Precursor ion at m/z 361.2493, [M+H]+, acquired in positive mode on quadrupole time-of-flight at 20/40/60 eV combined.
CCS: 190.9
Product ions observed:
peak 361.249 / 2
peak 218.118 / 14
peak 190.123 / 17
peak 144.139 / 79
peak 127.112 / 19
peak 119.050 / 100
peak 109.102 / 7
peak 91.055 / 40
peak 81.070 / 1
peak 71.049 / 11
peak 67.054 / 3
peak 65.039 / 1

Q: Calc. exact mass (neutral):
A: 360.2413
Q: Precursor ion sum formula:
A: C21H33N2O3+
Q: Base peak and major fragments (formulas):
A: 218.118 C13H16NO2+; 190.123 C12H16NO+; 144.139 C8H18NO+; 127.112 C8H15O+; 119.050 C8H7O+; 109.102 C8H13+; 91.055 C7H7+; 71.049 C4H7O+
Q: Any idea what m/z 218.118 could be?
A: C13H16NO2+
Q: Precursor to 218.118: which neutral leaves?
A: C8H17NO
Q: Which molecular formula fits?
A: C21H32N2O3
Q: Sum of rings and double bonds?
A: 7
Q: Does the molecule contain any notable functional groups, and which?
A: amide; benzene ring
Q: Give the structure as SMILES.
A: Cc1ccccc1C(=O)NC(C(=O)NC(C)CCC1CCCO1)C(C)C
